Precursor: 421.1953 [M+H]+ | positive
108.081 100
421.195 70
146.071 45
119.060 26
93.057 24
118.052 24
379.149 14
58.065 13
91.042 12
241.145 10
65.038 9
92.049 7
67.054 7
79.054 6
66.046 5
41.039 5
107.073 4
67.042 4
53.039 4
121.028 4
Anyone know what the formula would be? C20H23F3N6O
Putative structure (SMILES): CC(C)n1c(N2CC3CN(Cc4nnc(C(F)(F)F)o4)CC3C2)nc2ccccc21
Which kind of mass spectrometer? Orbitrap ID-X, MSn scans merged into one pseudo-MS2
Collision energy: merged NCE 20/40/45/60
